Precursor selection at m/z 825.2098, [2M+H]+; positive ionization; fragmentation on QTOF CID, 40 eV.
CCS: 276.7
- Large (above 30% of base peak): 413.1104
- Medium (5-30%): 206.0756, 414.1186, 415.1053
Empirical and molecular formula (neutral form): C20H20N4O2S2. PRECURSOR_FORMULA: C40H41N8O4S4+. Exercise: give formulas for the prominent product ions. 206.0756 C10H12N3S+. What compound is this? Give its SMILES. CSCCC(NS(=O)(=O)c1cccc2ccccc12)c1nnc2ccccn12. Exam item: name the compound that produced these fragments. N-[3-(methylsulfanyl)-1-{[1,2,4]triazolo[4,3-a]pyridin-3-yl}propyl]naphthalene-1-sulfonamide.
